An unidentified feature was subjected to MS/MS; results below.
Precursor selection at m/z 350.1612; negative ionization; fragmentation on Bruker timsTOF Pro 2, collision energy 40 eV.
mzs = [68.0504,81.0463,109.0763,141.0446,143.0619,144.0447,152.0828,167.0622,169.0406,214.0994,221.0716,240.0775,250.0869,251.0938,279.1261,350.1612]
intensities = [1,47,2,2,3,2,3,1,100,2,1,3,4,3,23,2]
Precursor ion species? [M-H]-
Which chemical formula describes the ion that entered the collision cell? C19H20N5O2-
Annotate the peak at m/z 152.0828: C7H10N3O-
Which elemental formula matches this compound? C19H21N5O2
Number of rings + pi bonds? 12
Any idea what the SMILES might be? CCNC(=O)c1cc(NC(=O)c2cc(C)nn2CC)nc2ccccc12
Identify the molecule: N-ethyl-2-(1-ethyl-3-methyl-1H-pyrazole-5-amido)quinoline-4-carboxamide
